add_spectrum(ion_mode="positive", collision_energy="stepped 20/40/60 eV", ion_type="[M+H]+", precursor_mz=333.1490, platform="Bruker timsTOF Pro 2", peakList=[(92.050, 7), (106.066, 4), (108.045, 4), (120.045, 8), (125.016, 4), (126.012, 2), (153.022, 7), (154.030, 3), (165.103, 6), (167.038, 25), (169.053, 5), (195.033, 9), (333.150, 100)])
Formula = C17H21ClN4O
Groups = amide, tertiary amine, aniline nitrogen, benzene ring, pyridine, aryl chloride
Smiles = CN(C)Cc1ccc(C(=O)Nc2cccc(Cl)c2N(C)C)cn1
Name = N-[3-chloro-2-(dimethylamino)phenyl]-6-[(dimethylamino)methyl]pyridine-3-carboxamide
